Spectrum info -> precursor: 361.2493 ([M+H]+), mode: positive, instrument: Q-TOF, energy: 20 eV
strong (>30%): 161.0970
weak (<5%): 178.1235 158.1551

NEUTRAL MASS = 360.2413
FORMULA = C21H32N2O3
FRAGMENTS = 178.1235 C11H16NO+, 161.0970 C11H13O+, 158.1551 C9H20NO+
SMILES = COc1ccc(C(NC(=O)NC2CCC(OC(C)C)CC2)C2CC2)cc1
